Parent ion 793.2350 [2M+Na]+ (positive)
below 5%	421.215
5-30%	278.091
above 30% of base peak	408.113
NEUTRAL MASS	385.1238
FORMULA	C20H17F2N3O3
FRAGMENTS	408.113 C20H17F2N3NaO3+
INSTRUMENT	Bruker timsTOF Pro 2
COLLISION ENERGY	60 eV
CCS	284.2
